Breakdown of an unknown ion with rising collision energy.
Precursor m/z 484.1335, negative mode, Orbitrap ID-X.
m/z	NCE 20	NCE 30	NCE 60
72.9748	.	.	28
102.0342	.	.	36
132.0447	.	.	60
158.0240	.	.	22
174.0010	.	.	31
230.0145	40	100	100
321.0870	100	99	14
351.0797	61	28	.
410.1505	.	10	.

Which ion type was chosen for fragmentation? [M-H]-. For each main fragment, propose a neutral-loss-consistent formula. 351.0797 C19H15N2O3S-; 230.0145 C11H6N2O2S-; 132.0447 C8H6NO-; 72.9748 C2HOS-. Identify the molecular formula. C27H23N3O4S. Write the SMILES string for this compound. COc1cccc(Cn2c(SCC(=O)NCc3ccccc3)nc3c(oc4ccccc43)c2=O)c1.
